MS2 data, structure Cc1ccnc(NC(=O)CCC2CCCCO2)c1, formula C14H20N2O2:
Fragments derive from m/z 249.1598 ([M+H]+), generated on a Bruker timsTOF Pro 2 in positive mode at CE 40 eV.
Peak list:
67.0549   4 [C5H7+] / 77.0389   2 [C6H5+] / 79.0548   9 [C6H7+] / 81.0703   26 [C6H9+] / 85.0289   14 [C4H5O2+] / 92.0499   26 [C6H6N+] / 93.0701   3 [C7H9+] / 95.0860   22 [C7H11+] / 97.0652   15 [C6H9O+] / 99.0807   3 [C6H11O+] / 109.0763   100 [C6H9N2+] / 123.0808   9 [C8H11O+] / 135.0556   5 [C7H7N2O+] / 141.0916   2 [C8H13O2+]
